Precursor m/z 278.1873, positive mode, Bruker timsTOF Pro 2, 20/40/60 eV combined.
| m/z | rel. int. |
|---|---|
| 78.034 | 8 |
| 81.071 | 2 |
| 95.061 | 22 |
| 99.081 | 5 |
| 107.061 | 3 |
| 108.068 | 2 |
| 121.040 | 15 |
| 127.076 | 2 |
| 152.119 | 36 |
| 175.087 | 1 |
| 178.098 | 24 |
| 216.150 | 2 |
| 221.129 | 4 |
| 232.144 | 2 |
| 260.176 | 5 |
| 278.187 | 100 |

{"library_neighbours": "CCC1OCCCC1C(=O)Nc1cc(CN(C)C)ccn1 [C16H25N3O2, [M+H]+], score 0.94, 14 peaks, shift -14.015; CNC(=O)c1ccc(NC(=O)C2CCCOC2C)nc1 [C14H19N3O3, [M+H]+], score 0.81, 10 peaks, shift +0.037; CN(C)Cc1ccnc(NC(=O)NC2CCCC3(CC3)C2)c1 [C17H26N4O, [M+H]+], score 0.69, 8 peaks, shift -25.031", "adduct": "[M+H]+", "formula": "C15H23N3O2", "smiles": "O=C(Nc1cc(CN(C)C)ccn1)C1CCCOC1C", "name": "N-{4-[(dimethylamino)methyl]pyridin-2-yl}-2-methyloxane-3-carboxamide"}
